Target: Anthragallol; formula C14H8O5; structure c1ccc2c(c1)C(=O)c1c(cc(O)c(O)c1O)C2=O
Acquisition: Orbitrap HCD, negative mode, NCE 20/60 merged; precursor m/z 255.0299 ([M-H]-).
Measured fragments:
143.050	0.080
167.049	0.031
171.044	0.178
198.031	0.032
210.031	0.036
226.026	0.054
227.034	0.063
255.030	1.000
